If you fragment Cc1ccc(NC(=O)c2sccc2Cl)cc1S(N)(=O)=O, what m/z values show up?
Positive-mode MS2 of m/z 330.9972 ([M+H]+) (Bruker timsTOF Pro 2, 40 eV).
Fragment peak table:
[77.038,23], [77.041,23], [79.054,20], [132.045,26], [144.952,100], [187.041,17], [214.031,18], [222.016,40]
CCS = 231.6
